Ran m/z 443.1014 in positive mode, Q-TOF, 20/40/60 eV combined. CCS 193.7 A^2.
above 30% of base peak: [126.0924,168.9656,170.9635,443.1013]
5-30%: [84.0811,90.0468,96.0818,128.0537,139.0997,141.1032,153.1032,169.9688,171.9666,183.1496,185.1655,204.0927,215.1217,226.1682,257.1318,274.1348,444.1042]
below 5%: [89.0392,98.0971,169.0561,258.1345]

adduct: [M+H]+
neutral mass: 442.0926
formula: C19H27BrN2O3S
precursor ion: C19H28BrN2O3S+
fragments: 274.1348 C12H22N2O3S+, 257.1318 C12H21N2O2S+, 168.9656 C7H6Br+, 128.0537 C6H10NS+, 126.0924 C7H12NO+
diagnostic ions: 84.0811 = tetrahydropyridinium (piperidine type)
rdbe: 7
groups: amide, benzene ring, piperidine, aryl bromide
smiles: CC(C)C(=O)NCC1CCCN(C(=O)CS(=O)Cc2ccc(Br)cc2)C1
